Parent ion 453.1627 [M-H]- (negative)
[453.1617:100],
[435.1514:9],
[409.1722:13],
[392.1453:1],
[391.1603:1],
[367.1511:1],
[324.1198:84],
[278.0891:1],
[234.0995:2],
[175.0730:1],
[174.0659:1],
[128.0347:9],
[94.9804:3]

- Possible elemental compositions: C14H31N8O3PS2 (+0.4 ppm), C20H22N8O5 (-2.9 ppm), C17H32Cl2N6O2S (+3.4 ppm), C17H31FN4O5S2 (-4.4 ppm); 130 CHNOPSFCl formulas within 5 ppm
- Empirical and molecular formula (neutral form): C20H22N8O5
- Major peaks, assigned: 435.1514 C20H19N8O4-; 409.1722 C19H21N8O3-; 128.0347 C5H6NO3-
- Compound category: Organic acids and derivatives > Carboxylic acids and derivatives > Amino acids, peptides, and analogues
- Top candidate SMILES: CN(Cc1cnc2nc(N)nc(N)c2n1)c1ccc(C(=O)NC(CCC(=O)O)C(=O)O)cc1
- Name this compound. methotrexate
- Which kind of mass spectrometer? Orbitrap ID-X
- Energy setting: 20% (normalized)
